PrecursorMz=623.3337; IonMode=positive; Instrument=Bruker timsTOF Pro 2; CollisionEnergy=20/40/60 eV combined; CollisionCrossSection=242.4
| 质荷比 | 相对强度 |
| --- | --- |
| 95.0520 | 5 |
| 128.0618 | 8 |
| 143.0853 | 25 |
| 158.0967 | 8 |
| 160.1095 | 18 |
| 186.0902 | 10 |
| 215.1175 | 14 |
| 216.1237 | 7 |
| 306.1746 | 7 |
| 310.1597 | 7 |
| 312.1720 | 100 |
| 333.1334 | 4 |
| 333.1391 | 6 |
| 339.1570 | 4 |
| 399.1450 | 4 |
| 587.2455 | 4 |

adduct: [2M+H]+
formula: C18H21N3O2
fragments: 312.1720 C18H22N3O2+, 186.0902 C12H12NO+, 158.0967 C11H12N+, 143.0853 C11H11+, 128.0618 C10H8+
smiles: CCc1noc(C)c1NC(=O)N1Cc2ccccc2C2(CC2)C1
